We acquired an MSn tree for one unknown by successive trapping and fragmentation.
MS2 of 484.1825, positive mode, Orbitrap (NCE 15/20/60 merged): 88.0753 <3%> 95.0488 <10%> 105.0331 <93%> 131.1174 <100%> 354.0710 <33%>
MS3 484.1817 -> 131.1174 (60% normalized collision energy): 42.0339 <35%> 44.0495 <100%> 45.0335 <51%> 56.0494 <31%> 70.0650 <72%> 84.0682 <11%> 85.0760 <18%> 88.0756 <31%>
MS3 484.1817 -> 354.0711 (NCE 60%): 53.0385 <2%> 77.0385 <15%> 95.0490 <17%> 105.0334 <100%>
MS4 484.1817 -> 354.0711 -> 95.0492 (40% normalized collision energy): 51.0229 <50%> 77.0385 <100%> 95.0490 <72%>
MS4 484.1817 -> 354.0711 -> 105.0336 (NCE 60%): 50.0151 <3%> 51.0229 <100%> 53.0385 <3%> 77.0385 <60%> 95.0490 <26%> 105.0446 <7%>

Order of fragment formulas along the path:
C26H31ClN3O2S+ -(C20H16ClNOS)-> C6H15N2O+
C26H31ClN3O2S+ -(C6H14N2O)-> C20H17ClNOS+ -(C14H10ClNS)-> C6H7O+
C26H31ClN3O2S+ -(C6H14N2O)-> C20H17ClNOS+ -(C13H12ClNS)-> C7H5O+
Question: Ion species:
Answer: [M+H]+
Question: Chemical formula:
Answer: C26H30ClN3O2S
Question: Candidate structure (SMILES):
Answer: CCc1cc(C(c2ccc(Cl)cc2)N2CCN(CCO)CC2)c(NC(=O)c2ccccc2)s1
Question: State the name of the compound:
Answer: N-(3-{(4-chlorophenyl)[4-(2-hydroxyethyl)piperazin-1-yl]methyl}-5-ethylthiophen-2-yl)benzamide
